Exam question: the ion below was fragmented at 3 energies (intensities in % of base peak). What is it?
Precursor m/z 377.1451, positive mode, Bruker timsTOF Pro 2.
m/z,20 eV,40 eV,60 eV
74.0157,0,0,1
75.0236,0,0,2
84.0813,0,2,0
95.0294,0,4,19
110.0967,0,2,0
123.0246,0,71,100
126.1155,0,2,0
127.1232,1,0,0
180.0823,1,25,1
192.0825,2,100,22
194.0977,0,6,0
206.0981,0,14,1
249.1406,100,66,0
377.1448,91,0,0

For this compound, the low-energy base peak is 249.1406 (C14H18FN2O+) and the high-energy base peak is 123.0246 (C7H4FO+).
{"adduct": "[M+H]+", "fragments": "249.1406 C14H18FN2O+; 206.0981 C12H13FNO+; 192.0825 C11H11FNO+; 180.0823 C10H11FNO+; 123.0246 C7H4FO+; 95.0294 C6H4F+", "formula": "C18H21FN4O2S", "smiles": "C1CCN(C(=O)c2ccc(F)cc2)CCN1C(C)C(=O)Nc1nccs1"}
